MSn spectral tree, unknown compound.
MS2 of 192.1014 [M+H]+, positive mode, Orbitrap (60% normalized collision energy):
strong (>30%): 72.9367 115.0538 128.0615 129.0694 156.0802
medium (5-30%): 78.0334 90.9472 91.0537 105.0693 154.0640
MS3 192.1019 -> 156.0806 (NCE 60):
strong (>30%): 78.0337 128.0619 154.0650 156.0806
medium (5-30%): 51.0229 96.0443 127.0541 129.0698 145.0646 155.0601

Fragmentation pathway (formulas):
C11H14NO2+ -(H4O2)-> C11H10N+
formula	C11H13NO2
class	Organic acids and derivatives > Carboxylic acids and derivatives
name	1-(methylamino)-2,3-dihydro-1H-indene-1-carboxylic acid
smiles	N(C)C1(C(=O)O)CCc2ccccc21
